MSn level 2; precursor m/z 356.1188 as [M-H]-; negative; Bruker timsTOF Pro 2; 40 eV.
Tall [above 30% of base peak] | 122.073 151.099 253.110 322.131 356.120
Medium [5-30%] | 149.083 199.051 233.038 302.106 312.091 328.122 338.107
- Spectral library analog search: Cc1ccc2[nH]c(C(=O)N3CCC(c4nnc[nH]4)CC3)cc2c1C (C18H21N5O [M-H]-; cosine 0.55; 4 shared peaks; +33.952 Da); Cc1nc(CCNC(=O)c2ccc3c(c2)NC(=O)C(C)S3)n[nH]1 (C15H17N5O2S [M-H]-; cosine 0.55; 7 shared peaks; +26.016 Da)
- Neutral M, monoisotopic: 357.1259
- Molecular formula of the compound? C17H19N5O2S
- Which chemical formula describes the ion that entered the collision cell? C17H18N5O2S-
- Substructure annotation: amide; lactam; thioether; benzene ring; pyrrolidine
- Deduced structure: Cc1nc(C2CCN(C(=O)c3ccc4c(c3)NC(=O)C(C)S4)C2)n[nH]1
